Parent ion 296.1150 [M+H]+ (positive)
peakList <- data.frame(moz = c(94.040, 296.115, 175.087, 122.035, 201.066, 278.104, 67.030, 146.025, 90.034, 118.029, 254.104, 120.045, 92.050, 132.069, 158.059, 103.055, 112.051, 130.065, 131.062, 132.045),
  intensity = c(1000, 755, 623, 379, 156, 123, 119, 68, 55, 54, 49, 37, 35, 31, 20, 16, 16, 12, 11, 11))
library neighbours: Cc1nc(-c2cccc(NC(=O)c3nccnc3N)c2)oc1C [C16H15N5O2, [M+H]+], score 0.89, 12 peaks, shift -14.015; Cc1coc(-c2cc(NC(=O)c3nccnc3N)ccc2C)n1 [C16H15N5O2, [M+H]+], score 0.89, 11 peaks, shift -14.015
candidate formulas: C10H16F3N5S (-0.4 ppm), C15H13N5O2 (+2.7 ppm), C11H18FNO7 (+3.4 ppm), C10H14ClN9 (+5.6 ppm), C11H19ClFN3O3 (-7.4 ppm); 29 CHNOPSFCl formulas within 10 ppm
formula: C15H13N5O2
fragments: 175.087 C10H11N2O+, 122.035 C5H4N3O+, 94.040 C4H4N3+
smiles: Cc1cnc(-c2cccc(NC(=O)c3nccnc3N)c2)o1
instrument: Bruker timsTOF Pro 2
collision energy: 20/40/60 eV combined
ccs: 173.6
